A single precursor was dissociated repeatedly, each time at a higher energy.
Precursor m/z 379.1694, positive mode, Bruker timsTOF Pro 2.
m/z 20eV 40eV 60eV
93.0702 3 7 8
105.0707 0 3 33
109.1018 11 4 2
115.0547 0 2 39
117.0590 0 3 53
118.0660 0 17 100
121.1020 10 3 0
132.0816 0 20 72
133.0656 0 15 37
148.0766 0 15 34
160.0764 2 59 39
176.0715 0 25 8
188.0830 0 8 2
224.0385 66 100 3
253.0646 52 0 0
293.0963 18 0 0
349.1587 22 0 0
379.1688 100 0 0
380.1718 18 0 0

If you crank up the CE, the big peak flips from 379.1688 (C19H27N2O4S+) to 118.0660 (C8H8N+).
{"adduct": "[M+H]+", "fragments": "349.1587 C18H25N2O3S+; 293.0963 C14H17N2O3S+; 224.0385 C10H10NO3S+; 160.0764 C10H10NO+; 148.0766 C9H10NO+; 132.0816 C9H10N+; 118.0660 C8H8N+; 117.0590 C8H7N+", "formula": "C19H26N2O4S", "smiles": "C1(C2CCOCC2)CCCN1S(=O)(=O)c1ccc2c(c1)CCCC(=O)N2"}
